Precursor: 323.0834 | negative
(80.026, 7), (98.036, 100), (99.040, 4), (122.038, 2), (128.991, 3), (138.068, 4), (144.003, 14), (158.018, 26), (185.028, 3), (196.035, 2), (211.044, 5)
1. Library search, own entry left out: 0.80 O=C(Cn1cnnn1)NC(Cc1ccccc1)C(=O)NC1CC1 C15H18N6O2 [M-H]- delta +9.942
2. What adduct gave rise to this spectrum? [M-H]-
3. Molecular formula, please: C13H14ClFN6O
4. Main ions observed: 211.044 C10H9ClFN2-; 158.018 C7H6ClFN-; 144.003 C6H4ClFN-
5. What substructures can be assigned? amide, aniline nitrogen, benzene ring, pyrrolidine, aryl fluoride, aryl chloride
6. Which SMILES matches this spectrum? O=C(Cn1cnnn1)NC1CCN(c2ccc(Cl)c(F)c2)C1
7. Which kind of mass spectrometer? Bruker timsTOF Pro 2
8. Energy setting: 40 eV
9. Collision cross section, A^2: 185.1
